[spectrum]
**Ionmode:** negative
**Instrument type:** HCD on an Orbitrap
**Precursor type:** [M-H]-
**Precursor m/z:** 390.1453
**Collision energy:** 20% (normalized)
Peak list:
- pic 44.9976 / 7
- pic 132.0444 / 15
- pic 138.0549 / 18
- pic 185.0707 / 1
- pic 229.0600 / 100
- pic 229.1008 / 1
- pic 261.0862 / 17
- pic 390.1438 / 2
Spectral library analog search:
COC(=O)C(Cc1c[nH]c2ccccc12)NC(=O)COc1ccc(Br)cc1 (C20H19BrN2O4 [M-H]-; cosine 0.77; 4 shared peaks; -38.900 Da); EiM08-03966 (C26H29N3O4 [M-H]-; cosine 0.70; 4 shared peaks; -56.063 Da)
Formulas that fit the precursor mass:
C22H21N3O4 (-1.6 ppm), C17H21F4N3O3 (+1.7 ppm), C15H18FN9O3 (+2.3 ppm); 54 CHNOPSFCl formulas within 5 ppm
What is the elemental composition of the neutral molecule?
C22H21N3O4
Major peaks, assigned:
261.0862 C13H13N2O4-; 229.0600 C12H9N2O3-; 132.0444 C8H6NO-
If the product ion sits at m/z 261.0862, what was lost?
C9H7N
Number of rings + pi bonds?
14
Likely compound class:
Organic acids and derivatives / Carboxylic acids and derivatives
Structure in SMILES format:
COC(=O)C(Cc1c[nH]c2ccccc12)NC(=O)CN1Cc2ccccc2C1=O
